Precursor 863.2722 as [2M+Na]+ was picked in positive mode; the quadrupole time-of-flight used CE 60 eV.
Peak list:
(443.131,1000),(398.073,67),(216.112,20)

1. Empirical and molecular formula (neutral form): C20H19F3N4O3
2. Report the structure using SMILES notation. CN(C)C(=O)Nc1cccc(CNC(=O)c2cc3c(OC(F)(F)F)cccc3[nH]2)c1
